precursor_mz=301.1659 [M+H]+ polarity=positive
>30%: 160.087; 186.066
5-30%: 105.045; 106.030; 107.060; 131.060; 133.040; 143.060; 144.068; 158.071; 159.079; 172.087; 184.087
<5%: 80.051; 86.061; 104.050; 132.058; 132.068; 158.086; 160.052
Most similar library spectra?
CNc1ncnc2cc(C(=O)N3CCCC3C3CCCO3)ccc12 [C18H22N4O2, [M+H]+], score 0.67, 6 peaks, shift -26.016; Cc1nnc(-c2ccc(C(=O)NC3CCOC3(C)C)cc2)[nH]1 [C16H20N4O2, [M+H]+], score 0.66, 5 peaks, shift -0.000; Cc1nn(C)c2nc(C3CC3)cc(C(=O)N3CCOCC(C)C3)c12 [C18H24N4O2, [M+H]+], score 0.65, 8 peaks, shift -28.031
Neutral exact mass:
300.1586
Candidate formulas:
C16H20N4O2 (0.0 ppm), C8H22ClFN8O (-1.0 ppm), C9H20N10S (-2.3 ppm), C11H21ClN8 (+2.8 ppm), C14H19F3N4 (+8.1 ppm); 28 CHNOPSFCl formulas within 10 ppm
Composition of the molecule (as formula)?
C16H20N4O2
Can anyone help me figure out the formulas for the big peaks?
186.066 C10H8N3O+; 184.087 C11H10N3+; 172.087 C10H10N3+; 160.087 C9H10N3+; 158.071 C9H8N3+; 144.068 C9H8N2+; 143.060 C9H7N2+; 131.060 C8H7N2+
Which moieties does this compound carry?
amide, secondary amine, benzene ring, morpholine, imidazole
Translate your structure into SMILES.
O1CCNCC1C(=O)Nc1ccc2[nH]c(C3CCC3)nc2c1
MS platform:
Bruker timsTOF Pro 2
Which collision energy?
60 eV
Collision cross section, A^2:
255.7
